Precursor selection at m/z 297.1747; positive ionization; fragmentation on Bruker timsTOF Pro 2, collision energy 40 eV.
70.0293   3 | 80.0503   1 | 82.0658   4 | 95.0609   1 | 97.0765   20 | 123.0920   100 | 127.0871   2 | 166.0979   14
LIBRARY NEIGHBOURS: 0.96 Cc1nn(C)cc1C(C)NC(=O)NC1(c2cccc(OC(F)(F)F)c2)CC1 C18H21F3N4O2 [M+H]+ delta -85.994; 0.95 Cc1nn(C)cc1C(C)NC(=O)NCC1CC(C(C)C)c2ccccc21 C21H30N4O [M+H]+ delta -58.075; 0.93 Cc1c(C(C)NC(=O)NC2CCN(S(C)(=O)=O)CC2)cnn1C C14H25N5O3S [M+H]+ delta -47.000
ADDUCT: [M+H]+
FORMULA: C14H24N4OS
SMILES: CSC1CCC(NC(=O)NC(C)c2cn(C)nc2C)C1
